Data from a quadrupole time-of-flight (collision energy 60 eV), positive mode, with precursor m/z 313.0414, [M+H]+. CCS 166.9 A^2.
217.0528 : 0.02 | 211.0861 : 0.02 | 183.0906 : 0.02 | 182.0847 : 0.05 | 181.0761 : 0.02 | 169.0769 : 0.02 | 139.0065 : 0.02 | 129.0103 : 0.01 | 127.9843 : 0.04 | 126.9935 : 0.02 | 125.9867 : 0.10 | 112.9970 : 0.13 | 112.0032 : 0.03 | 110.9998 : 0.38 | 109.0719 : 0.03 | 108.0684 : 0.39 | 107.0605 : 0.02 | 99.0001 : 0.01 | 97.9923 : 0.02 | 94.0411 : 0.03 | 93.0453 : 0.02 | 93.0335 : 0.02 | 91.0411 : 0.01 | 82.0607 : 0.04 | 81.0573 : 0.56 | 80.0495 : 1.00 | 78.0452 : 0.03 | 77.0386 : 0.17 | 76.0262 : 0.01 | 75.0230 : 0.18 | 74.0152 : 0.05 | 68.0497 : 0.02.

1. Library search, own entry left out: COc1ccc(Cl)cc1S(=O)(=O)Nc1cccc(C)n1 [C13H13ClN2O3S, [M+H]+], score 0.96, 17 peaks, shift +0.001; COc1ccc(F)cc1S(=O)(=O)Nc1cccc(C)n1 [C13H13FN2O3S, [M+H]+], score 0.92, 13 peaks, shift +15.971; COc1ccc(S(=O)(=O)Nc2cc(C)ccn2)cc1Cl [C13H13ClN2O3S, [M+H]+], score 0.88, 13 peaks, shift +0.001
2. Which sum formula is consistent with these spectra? C13H13ClN2O3S
3. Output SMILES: COc1ccc(Cl)cc1S(=O)(=O)Nc1cc(C)ccn1
4. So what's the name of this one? 5-chloro-2-methoxy-N-(4-methylpyridin-2-yl)benzene-1-sulfonamide
